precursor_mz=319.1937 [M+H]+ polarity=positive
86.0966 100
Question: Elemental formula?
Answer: C17H23FN4O
Question: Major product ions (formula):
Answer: 86.0966 C5H12N+
Question: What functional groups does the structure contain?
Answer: amide; tertiary amine; aniline nitrogen; nitrile; benzene ring; piperazine; aryl fluoride
Question: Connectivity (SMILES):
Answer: CCN(CC)CC(=O)N1CCN(c2ccc(F)cc2C#N)CC1
Question: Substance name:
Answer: 2-{4-[2-(diethylamino)acetyl]piperazin-1-yl}-5-fluorobenzonitrile
Question: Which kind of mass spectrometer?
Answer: Bruker timsTOF Pro 2
Question: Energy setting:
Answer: 60 eV
Question: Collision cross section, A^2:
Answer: 173.5
